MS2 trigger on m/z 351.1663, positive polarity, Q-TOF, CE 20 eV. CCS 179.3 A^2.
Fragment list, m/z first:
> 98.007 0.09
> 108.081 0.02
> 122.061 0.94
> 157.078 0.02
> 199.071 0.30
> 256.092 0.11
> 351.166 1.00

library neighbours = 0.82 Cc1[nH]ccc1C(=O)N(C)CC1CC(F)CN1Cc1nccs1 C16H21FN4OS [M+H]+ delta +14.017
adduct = [M+H]+
candidate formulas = C14H24F2N4O2S (+0.6 ppm), C11H25F3N4O3S (-2.6 ppm), C17H29ClFO2P (+3.6 ppm), C17H23FN4OS (+3.9 ppm); 56 CHNOPSFCl formulas within 10 ppm
formula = C17H23FN4OS
fragments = 256.092 C11H15FN3OS+; 199.071 C9H12FN2S+; 122.061 C7H8NO+
smiles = O=C(c1ccc(C)n1C)N(C)CC1CC(F)CN1Cc1nccs1
